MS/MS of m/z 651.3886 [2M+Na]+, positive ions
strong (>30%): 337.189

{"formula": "C19H26N2O2", "fragments": "337.189 C19H26N2NaO2+", "instrument": "Bruker timsTOF Pro 2", "collision_energy": "60 eV", "ccs": "256.1"}
